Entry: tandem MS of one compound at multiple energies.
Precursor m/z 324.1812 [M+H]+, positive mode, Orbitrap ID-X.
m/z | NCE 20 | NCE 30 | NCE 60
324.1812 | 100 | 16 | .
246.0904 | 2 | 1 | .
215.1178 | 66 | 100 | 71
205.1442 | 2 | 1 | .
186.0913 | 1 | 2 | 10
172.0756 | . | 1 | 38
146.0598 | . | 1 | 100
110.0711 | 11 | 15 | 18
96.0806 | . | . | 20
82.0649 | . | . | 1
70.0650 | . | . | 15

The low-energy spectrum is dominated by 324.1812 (C18H22N5O+), the high-energy spectrum by 146.0598 (C9H8NO+).
Main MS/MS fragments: 215.1178 C13H15N2O+; 172.0756 C11H10NO+; 146.0598 C9H8NO+; 110.0711 C5H8N3+; 96.0806 C6H10N+; 70.0650 C4H8N+. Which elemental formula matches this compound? C18H21N5O. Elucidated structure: c1ccc2oc(C3CCCN(Cc4nnc5n4CCC5)C3)nc2c1.
